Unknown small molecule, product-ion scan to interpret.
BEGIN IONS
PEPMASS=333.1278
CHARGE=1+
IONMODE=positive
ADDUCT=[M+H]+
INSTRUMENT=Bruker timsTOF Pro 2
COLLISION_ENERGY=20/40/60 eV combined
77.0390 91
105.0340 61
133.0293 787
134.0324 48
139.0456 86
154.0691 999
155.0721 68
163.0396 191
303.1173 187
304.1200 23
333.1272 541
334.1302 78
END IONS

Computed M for [M+H]+: 333.1278 - 1.0073 = 332.1205
Against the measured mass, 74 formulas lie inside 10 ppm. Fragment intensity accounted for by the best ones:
C14H21FN2O4S -0.2 ppm, 89%
C8H22FN6O3PS +2.9 ppm, 86%
C17H20N2O3S +3.2 ppm, 92%
Consensus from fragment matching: C17H20N2O3S (+3.2 ppm error, RDBE 9).
Interpretation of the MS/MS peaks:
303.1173 C16H19N2O2S+, loss of formaldehyde (CH2O)
163.0396 C9H7O3+, loss of C8H14N2S
154.0691 C8H12NS+, loss of C9H9NO3
139.0456 C7H9NS+, loss of C10H12NO3
133.0293 C8H5O2+, loss of C9H16N2OS
105.0340 C7H5O+, loss of C10H16N2O2S; benzoyl
77.0390 C6H5+, loss of C11H16N2O3S; phenyl
Fragment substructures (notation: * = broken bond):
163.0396 *C(=O)c1ccc2c(c1)COCO2
154.0691 *CCc1nc(CC)c(C)s1
139.0456 *Cc1nc(CC)c(C)s1
133.0293 *c1ccc2c(c1)COCO2
What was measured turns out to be Cc1sc(CCNC(=O)c2ccc3c(c2)COCO3)nc1CC, i.e. C17H20N2O3S.
